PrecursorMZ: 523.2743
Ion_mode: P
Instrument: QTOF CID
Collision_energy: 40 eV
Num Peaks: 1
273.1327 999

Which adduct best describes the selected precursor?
[2M+Na]+
Formula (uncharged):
C12H18N4O2
